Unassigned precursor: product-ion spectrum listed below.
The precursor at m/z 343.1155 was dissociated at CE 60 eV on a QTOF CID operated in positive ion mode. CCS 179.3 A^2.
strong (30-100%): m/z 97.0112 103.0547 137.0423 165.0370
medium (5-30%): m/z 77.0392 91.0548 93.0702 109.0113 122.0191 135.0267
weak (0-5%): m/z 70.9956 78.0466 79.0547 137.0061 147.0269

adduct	[M+H]+
neutral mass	342.1072
precursor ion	C15H23N2O3S2+
fragments	165.0370 C9H9OS+; 137.0423 C8H9S+; 135.0267 C8H7S+; 122.0191 C7H6S+; 97.0112 C5H5S+
formula	C15H22N2O3S2
rdbe	6
groups	amide; sulfonamide; piperidine; thiophene
smiles	CNS(=O)(=O)C1CCN(C(=O)c2csc3c2CCCC3)CC1
